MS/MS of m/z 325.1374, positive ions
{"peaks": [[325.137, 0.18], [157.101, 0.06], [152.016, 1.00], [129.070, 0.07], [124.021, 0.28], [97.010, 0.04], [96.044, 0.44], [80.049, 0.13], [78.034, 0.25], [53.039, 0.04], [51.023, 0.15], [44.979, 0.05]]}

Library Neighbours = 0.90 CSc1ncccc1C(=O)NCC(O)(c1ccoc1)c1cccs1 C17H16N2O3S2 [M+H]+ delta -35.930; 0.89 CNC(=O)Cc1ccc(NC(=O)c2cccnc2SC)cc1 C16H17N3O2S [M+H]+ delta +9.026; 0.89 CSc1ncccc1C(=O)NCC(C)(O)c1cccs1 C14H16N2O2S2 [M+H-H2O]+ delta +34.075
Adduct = [M+H]+
Formula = C19H20N2OS
Groups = amide; thioether; benzene ring; pyridine
Smiles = CSc1ncccc1C(=O)N1CC2(CC(c3ccccc3)C2)C1
Instrument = Orbitrap ID-X, MSn scans merged into one pseudo-MS2
Collision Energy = stepped or merged NCE 20/30/40/60
